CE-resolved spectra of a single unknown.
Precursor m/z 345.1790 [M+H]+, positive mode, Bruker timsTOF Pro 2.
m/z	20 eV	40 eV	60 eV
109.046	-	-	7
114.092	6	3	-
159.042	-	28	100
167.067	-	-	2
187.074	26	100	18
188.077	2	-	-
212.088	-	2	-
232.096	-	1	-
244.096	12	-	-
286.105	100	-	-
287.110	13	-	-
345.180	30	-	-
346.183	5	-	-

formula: C17H23F3N2O2
smiles: CC(C)NC(=O)CCNC(=O)C(C)(C)c1cccc(C(F)(F)F)c1
